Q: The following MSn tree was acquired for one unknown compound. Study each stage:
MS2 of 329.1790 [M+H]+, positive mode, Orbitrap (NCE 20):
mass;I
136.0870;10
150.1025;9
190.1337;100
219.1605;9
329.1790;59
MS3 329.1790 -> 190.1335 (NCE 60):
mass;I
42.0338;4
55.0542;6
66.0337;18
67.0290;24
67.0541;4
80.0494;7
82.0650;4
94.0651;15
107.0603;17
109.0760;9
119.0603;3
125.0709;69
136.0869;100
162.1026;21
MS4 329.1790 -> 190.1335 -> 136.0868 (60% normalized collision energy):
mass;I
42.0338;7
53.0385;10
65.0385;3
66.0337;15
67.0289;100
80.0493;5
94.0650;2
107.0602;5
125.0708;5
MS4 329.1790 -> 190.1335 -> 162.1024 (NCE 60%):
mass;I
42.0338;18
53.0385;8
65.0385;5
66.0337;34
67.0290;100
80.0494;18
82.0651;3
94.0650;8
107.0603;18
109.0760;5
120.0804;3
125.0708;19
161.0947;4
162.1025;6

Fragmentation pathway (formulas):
C18H25N4S+ -(C7H9NS)-> C11H16N3+ -(C4H6)-> C7H10N3+
C18H25N4S+ -(C7H9NS)-> C11H16N3+ -(C2H4)-> C9H12N3+
formula: C18H24N4S
smiles: Cc1cc(C)nc(N2CCC(N3CCc4sccc4C3)CC2)n1
